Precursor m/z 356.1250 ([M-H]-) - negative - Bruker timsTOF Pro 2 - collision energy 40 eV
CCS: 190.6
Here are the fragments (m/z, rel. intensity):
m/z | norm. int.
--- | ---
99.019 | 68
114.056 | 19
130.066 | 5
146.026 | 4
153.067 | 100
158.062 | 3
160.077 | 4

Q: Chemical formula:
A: C18H19N3O5
Q: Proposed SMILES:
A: O=C(O)C1CCN(C(=O)Cn2c(=O)ccn(Cc3ccccc3)c2=O)C1
